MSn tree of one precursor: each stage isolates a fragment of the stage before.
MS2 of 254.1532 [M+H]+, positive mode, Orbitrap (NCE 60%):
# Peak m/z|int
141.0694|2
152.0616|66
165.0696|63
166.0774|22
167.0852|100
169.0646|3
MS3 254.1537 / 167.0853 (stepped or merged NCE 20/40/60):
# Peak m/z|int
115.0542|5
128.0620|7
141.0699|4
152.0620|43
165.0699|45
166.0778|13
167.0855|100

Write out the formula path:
C17H20NO+, minus C4H9NO gives C13H11+
FORMULA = C17H19NO
SMILES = C(c1ccccc1)(c1ccccc1)N1CC(O)C1C
